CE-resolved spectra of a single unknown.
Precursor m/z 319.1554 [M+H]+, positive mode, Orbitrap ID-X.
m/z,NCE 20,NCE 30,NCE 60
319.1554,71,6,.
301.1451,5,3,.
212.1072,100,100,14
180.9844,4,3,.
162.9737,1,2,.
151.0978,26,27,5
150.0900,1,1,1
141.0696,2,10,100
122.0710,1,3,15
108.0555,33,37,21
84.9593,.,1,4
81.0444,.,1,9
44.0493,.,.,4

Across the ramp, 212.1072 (C14H14NO+) is the base peak at the low end and 141.0696 (C11H9+) at the high end.
Annotate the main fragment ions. 212.1072 C14H14NO+; 151.0978 C7H11N4+; 141.0696 C11H9+; 122.0710 C6H8N3+; 108.0555 C5H6N3+. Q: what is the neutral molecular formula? C19H18N4O. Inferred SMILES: O=C(Cc1cccc2ccccc12)NCCn1ccn2nccc12.
